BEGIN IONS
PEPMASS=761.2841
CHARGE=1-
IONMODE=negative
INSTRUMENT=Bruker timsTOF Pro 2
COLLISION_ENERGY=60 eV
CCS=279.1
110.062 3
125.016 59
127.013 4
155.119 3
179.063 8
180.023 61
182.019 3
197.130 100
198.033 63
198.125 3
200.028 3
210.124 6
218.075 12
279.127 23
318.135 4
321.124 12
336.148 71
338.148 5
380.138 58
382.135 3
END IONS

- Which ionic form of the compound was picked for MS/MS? [2M-H]-
- Identify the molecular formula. C18H24ClN3O4
- IHD? 8
- Which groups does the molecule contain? carboxylic acid, amide, urea, benzene ring, piperidine, aryl chloride
- Elucidated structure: CN(C)C(=O)N1CCC(C(=O)N(CC(=O)O)Cc2ccc(Cl)cc2)CC1
- Proper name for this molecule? 2-{N-[(4-chlorophenyl)methyl]-1-[1-(dimethylcarbamoyl)piperidin-4-yl]formamido}acetic acid
